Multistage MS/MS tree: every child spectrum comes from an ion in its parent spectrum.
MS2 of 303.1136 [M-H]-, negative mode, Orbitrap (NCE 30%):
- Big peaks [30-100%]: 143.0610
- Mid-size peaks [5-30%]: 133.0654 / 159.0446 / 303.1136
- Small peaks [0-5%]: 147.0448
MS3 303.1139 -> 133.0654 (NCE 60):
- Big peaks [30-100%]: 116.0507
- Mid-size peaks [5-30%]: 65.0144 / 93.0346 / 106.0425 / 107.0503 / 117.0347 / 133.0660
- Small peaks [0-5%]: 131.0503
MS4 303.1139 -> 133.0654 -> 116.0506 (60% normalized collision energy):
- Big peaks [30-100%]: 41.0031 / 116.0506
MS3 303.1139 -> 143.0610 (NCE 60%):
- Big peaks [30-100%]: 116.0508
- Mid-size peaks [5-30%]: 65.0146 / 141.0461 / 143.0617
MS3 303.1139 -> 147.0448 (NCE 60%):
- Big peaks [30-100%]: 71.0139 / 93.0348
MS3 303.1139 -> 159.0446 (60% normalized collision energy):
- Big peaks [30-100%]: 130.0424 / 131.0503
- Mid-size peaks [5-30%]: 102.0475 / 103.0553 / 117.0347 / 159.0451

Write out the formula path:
C19H15N2O2- -(C10H6N2O)-> C9H9O-
C19H15N2O2- -(C10H8O2)-> C9H7N2-
C19H15N2O2- -(C10H8N2)-> C9H7O2-
C19H15N2O2- -(C9H8N2)-> C10H7O2-
{"formula": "C19H16N2O2", "smiles": "c12ccccc1C(C(=O)Nc1cnc3ccccc3c1)CCO2", "name": "N-(quinolin-3-yl)-3,4-dihydro-2H-1-benzopyran-4-carboxamide"}
